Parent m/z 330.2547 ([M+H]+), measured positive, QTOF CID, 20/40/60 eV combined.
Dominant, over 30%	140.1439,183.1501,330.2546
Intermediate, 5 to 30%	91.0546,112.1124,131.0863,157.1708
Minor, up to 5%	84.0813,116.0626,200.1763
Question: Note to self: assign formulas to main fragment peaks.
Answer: 200.1763 C10H22N3O+; 183.1501 C10H19N2O+; 157.1708 C9H21N2+; 140.1439 C9H18N+; 131.0863 C10H11+; 112.1124 C7H14N+; 91.0546 C7H7+; 84.0813 C5H10N+
Question: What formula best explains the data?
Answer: C20H31N3O
Question: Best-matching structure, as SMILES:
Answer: CC1(NC(=O)NCCC2CCN(CC)CC2)Cc2ccccc2C1
